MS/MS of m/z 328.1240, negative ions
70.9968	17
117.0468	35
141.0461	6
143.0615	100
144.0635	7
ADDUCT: [M-H]-
CANDIDATE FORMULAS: C16H19N5OS (+0.7 ppm), C15H21ClFN3O2 (+2.0 ppm), C18H20ClN3O (+5.4 ppm), C18H17F2N3O (-8.2 ppm); 43 CHNOPSFCl formulas within 10 ppm
FORMULA: C16H19N5OS
SMILES: Cc1nc(N(C)C)sc1C(=O)NC(C)c1nc2ccccc2[nH]1
INSTRUMENT: Bruker timsTOF Pro 2
COLLISION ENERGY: 60 eV
CCS: 186.2
